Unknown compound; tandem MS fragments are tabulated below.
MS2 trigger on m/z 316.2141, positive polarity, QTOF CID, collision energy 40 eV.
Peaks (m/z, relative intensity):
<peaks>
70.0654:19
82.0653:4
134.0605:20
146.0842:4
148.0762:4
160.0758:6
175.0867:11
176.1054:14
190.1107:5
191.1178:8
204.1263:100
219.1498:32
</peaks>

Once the [M+H]+ adduct is accounted for, M = 316.2141 - 1.0073 = 315.2068 Da.
10 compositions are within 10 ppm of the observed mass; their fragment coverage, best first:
C17H25N5O +2.9 ppm, 100%
C14H26FN5O2 -0.7 ppm, 58%
C15H30N3O2P -2.3 ppm, 58%
C16H30ClN3O -2.9 ppm, 56%
On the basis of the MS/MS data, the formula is C17H25N5O (+2.9 ppm; 8 rings and double bonds).
Fragment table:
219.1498 C13H19N2O+, loss of C4H7N3
191.1178 C11H15N2O+, loss of C6H11N3
175.0867 C10H11N2O+, loss of C7H15N3
160.0758 C10H10NO+, loss of C7H16N4
134.0605 C8H8NO+, loss of C9H18N4
82.0653 C5H8N+, loss of C12H18N4O
70.0654 C4H8N+, loss of C13H18N4O
These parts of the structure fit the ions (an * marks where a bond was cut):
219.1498 *CN1CCN(c2ccccc2OCC)CC1
175.0867 *Oc1ccccc1N1CCN(*)CC1
134.0605 *N(*)c1ccccc1OCC
Formula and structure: C17H25N5O; CCOc1ccccc1N1CCN(Cc2nnc(C)n2C)CC1
